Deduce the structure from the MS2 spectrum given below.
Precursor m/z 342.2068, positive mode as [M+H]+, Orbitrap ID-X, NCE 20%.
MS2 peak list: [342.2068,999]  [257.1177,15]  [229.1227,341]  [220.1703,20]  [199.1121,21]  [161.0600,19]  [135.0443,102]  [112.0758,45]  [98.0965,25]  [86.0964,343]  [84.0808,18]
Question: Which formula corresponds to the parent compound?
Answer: C21H27NO3
Question: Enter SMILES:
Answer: C(CC=Cc1ccc2c(c1)OCO2)CCC=CC(=O)N1CCCCC1
Question: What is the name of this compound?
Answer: Pipernonaline
